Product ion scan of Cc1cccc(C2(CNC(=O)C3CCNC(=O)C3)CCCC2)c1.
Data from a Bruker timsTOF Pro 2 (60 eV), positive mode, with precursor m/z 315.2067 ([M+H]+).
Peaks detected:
strong (>30%): 105.0700 [C8H9+]
medium (5-30%): 77.0385 [C6H5+] 79.0541 [C6H7+] 81.0692 [C6H9+] 98.0600 [C5H8NO+] 103.0544 [C8H7+]
weak (<5%): 91.0547 [C7H7+] 126.0551 [C6H8NO2+] 131.0858 [C10H11+]
